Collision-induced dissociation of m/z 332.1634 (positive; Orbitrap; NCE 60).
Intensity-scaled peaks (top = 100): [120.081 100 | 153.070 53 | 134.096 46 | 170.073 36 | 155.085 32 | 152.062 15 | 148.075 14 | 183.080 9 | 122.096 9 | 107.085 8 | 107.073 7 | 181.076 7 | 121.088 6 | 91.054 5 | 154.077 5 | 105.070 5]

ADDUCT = [M+H]+
FORMULA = C22H21NO2
FRAGMENTS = 183.080 C13H11O+, 170.073 C12H10O+, 155.085 C12H11+, 153.070 C12H9+, 152.062 C12H8+, 148.075 C9H10NO+, 134.096 C9H12N+, 120.081 C8H10N+
GROUPS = amide, benzene ring
SMILES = Cc1cccc(NC(=O)COc2ccc(-c3ccccc3)cc2)c1C
NAME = N-(2,3-dimethylphenyl)-2-(4-phenylphenoxy)acetamide
